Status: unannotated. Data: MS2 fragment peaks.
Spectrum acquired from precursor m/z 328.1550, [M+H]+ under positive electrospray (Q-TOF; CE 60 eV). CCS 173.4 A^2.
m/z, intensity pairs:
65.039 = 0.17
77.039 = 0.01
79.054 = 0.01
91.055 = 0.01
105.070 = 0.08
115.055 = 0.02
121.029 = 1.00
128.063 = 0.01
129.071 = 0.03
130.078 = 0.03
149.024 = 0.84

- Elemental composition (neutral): C19H21NO4
- Annotation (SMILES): Cc1ccc(CC(CO)CNC(=O)c2ccc3c(c2)OCO3)cc1
